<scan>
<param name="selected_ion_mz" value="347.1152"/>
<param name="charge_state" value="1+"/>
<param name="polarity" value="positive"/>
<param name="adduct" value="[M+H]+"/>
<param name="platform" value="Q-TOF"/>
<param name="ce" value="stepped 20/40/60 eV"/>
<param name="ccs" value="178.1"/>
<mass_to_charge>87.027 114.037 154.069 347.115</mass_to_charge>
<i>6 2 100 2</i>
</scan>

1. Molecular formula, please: C14H17F3N4OS
2. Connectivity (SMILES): CC(C)(NC(=O)c1ccn(CC(F)(F)F)n1)c1nc(C)c(C)s1
3. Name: N-[2-(4,5-dimethyl-1,3-thiazol-2-yl)propan-2-yl]-1-(2,2,2-trifluoroethyl)-1H-pyrazole-3-carboxamide
